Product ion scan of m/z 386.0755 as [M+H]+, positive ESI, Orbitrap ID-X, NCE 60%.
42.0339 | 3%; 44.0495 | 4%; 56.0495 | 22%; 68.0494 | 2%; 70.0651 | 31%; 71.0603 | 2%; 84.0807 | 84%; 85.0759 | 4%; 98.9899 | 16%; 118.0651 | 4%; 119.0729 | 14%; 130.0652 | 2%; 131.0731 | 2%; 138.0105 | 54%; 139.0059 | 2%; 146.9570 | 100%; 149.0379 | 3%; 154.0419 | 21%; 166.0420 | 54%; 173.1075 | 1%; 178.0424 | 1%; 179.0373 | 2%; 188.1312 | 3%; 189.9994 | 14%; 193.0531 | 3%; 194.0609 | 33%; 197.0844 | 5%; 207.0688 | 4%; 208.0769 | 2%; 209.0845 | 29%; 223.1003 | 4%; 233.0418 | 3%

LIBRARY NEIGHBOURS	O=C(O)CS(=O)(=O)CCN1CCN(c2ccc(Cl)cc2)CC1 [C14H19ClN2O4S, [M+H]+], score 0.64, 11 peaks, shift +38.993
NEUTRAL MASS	385.0685
FORMULA	C16H20ClN3O2S2
FRAGMENTS	146.9570 C4H3O2S2+, 138.0105 C7H5ClN+, 84.0807 C5H10N+
SMILES	O=S(=O)(NCCN1CCN(c2ccc(Cl)cc2)CC1)c1cccs1
